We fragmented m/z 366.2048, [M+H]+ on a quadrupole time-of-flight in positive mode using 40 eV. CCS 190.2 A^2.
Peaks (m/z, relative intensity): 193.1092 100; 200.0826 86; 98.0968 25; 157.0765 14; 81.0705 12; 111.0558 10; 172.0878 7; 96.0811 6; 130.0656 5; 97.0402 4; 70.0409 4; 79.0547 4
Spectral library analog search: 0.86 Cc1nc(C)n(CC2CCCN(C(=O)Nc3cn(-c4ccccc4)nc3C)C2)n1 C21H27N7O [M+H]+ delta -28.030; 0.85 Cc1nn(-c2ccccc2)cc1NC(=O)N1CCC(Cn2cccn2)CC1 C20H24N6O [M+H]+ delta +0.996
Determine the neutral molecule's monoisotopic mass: 365.1964
Which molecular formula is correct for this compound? C19H23N7O
The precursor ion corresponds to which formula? C19H24N7O+
Write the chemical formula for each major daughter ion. 200.0826 C11H10N3O+; 193.1092 C9H13N4O+; 172.0878 C10H10N3+; 157.0765 C10H9N2+; 111.0558 C5H7N2O+; 98.0968 C6H12N+; 96.0811 C6H10N+; 81.0705 C6H9+
Does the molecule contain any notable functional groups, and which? urea; benzene ring; piperidine; pyrazole
Putative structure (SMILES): Cc1nn(-c2ccccc2)cc1NC(=O)N1CCCC(Cn2ccnn2)C1
